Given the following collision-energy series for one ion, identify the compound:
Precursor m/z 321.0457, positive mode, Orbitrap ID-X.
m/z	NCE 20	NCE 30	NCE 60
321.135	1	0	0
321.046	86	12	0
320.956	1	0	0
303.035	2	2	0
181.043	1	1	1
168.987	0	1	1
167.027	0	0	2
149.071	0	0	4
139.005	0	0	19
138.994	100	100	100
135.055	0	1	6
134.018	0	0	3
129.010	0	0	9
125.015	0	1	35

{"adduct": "[M+H]+", "formula": "C15H13ClN2O2S", "smiles": "O=C(CSc1nc(=O)[nH]c2c1CCC2)c1ccc(Cl)cc1"}
